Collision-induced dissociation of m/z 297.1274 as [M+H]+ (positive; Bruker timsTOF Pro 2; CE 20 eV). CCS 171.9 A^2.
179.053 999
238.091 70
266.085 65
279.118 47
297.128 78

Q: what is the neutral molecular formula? C14H20N2O3S. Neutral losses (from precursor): CH5N (methylamine) to 266.085. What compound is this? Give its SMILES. CNC(=O)C(O)CNC(=O)c1csc2c1CCC(C)C2.
